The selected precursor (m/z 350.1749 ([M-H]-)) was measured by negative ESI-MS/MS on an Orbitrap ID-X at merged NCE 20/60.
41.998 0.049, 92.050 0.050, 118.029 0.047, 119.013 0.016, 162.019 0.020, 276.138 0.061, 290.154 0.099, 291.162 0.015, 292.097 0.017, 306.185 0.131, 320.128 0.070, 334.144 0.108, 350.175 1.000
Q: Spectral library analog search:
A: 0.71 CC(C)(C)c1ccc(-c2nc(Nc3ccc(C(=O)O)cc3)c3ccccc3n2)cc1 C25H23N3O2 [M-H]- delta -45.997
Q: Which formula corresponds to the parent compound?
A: C22H25NO3
Q: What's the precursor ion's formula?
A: C22H24NO3-
Q: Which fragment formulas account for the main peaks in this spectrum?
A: 334.144 C21H20NO3-, 320.128 C20H18NO3-, 306.185 C21H24NO-, 290.154 C20H20NO-, 276.138 C19H18NO-
Q: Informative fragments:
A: 41.998 = cyanate
Q: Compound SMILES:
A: CC1(C)CCC(C)(C)c2cc(C(=O)Nc3ccc(C(=O)O)cc3)ccc21
